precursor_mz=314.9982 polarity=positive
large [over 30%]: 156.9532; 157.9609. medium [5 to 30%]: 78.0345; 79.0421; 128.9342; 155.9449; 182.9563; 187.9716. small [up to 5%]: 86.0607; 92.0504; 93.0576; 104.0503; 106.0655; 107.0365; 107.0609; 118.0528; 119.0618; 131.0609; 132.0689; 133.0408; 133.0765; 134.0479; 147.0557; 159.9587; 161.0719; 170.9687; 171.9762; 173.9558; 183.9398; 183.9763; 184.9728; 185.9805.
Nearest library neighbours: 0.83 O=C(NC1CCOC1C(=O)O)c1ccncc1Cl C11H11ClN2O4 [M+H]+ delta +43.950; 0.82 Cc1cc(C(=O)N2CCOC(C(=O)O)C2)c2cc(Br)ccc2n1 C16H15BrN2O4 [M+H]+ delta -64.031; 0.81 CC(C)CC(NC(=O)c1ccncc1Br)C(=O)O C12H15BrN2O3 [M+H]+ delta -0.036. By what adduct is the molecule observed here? [M+H]+. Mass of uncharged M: 313.9902. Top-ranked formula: C11H11BrN2O4. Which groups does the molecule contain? carboxylic acid; amide; pyridine; morpholine; aryl bromide. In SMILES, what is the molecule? O=C(O)C1CN(C(=O)c2ccncc2Br)CCO1. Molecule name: 4-(3-bromopyridine-4-carbonyl)morpholine-2-carboxylic acid. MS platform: Bruker timsTOF Pro 2. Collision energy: 60 eV. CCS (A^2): 158.7.
